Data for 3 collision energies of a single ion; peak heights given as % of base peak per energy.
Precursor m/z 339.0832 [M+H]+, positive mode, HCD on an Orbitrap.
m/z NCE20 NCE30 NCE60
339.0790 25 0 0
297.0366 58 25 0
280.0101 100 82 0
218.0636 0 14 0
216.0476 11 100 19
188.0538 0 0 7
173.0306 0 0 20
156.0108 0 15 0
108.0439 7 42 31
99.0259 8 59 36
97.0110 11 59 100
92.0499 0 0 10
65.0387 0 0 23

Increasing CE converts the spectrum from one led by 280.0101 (C12H10NO3S2+) to one led by 97.0110 (C5H5S+).
{"formula": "C15H18N2O3S2", "smiles": "CC(C)NS(=O)(=O)c1ccc(NC(=O)Cc2cccs2)cc1"}
